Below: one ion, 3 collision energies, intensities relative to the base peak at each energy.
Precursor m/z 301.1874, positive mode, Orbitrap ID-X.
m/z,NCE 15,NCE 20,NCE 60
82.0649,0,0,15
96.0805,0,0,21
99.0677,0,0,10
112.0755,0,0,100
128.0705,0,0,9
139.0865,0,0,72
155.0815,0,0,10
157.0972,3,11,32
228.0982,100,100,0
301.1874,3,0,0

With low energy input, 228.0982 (C9H14N3O4+) is the prominent product ion; with high energy input, 112.0755 (C6H10NO+) is.
adduct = [M+H]+
fragments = 228.0982 C9H14N3O4+; 157.0972 C7H13N2O2+; 155.0815 C7H11N2O2+; 139.0865 C7H11N2O+; 112.0755 C6H10NO+; 99.0677 C5H9NO+; 96.0805 C6H10N+; 82.0649 C5H8N+
formula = C13H24N4O4
smiles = CCCCNC(=O)NC(=O)CN1CCCC(O)(C(N)=O)C1
